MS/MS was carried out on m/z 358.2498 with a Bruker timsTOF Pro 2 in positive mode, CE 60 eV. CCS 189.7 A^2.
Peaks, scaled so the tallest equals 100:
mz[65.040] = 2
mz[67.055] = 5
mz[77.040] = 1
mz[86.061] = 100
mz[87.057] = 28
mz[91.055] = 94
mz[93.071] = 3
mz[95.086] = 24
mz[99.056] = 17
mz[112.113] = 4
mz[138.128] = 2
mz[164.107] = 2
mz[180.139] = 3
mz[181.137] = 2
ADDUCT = [M+H]+
FORMULA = C21H31N3O2
SMILES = CCC(NC(=O)N1CCN(C(C)=O)C2(CCCCC2)C1)c1ccccc1
NAME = 1-acetyl-N-[(1S)-1-phenylpropyl]-1,4-diazaspiro[5.5]undecane-4-carboxamide
